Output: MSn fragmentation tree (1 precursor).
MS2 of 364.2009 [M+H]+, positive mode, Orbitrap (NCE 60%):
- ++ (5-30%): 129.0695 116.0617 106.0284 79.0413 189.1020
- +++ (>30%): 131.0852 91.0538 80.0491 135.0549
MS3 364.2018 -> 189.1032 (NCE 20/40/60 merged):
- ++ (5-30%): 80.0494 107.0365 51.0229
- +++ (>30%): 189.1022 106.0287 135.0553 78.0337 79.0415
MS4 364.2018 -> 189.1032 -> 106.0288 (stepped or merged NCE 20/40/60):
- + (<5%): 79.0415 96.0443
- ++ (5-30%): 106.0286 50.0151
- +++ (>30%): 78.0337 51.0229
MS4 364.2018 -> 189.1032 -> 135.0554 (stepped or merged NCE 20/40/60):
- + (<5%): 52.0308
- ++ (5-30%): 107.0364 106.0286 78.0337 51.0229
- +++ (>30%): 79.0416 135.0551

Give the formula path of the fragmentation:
C22H26N3O2+ -(C11H13NO)-> C11H13N2O+ -(C5H9N)-> C6H4NO+
C22H26N3O2+ -(C11H13NO)-> C11H13N2O+ -(C4H6)-> C7H7N2O+
Q: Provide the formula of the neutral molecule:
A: C22H25N3O2
Q: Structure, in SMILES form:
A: Cc1ccccc1C1(C(=O)NC2CCN(C(=O)c3ccncc3)CC2)CC1
